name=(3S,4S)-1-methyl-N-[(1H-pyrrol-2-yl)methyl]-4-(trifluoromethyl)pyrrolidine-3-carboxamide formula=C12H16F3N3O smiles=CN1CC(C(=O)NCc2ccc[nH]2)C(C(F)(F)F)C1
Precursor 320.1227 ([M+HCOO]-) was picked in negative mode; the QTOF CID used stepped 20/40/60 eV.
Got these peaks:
strong (>30%): 274.1172 195.0755 175.0686 155.0628 112.0199
medium (5-30%): 254.1107 234.1060 92.0151
Collision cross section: 167.2
